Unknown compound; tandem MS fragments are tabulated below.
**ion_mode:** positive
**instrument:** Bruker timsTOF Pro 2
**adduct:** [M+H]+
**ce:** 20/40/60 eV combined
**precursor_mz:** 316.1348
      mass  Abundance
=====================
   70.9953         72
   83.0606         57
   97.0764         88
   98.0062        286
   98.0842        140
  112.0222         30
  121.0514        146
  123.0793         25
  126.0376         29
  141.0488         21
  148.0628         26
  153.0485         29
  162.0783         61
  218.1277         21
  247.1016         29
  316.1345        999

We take [M+H]+, so the intact neutral weighs 316.1348 - 1.0073 = 315.1275 Da.
43 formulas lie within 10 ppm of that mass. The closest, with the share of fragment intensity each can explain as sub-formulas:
C11H18FN7OS -0.7 ppm, 100%
C14H17N7S +2.9 ppm, 100%
C11H21N7S2 -7.8 ppm, 97%
The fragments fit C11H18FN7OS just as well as C14H17N7S, but the true formula is C14H17N7S (+2.9 ppm, RDBE 10).
Peak-by-peak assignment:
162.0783 C7H8N5+, loss of C7H10N2S
121.0514 C5H5N4+, loss of C9H13N3S
98.0842 C5H10N2+, loss of C9H8N5S
98.0062 C4H4NS+, loss of C10H14N6
97.0764 C5H9N2+, loss of C9H9N5S
Correct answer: CC1CN(Cc2cscn2)CCN1c1ccc2nncn2n1 with formula C14H17N7S
